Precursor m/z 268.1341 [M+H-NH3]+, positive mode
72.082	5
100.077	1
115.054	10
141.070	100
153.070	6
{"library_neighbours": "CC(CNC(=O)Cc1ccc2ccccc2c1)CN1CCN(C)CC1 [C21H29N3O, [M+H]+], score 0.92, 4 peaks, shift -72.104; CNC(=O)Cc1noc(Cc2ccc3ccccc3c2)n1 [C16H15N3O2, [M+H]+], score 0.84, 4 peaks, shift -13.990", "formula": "C17H20N2O2", "fragments": "153.070 C12H9+; 141.070 C11H9+; 72.082 C4H10N+", "rdbe": "9", "smiles": "CC(C)(CNC(=O)Cc1cccc2ccccc12)C(N)=O", "instrument": "Bruker timsTOF Pro 2", "collision_energy": "40 eV"}
